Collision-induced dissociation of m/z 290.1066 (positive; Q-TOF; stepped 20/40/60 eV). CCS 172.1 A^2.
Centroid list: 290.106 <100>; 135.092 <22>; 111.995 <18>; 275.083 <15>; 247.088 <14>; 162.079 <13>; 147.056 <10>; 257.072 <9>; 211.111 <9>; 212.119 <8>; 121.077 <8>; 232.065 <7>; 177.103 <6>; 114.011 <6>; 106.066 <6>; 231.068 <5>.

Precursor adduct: [M+H]+
Which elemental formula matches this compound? C15H16ClN3O
Deduced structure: CN(C)c1cccc(NC(=O)c2ccc(Cl)cn2)c1C
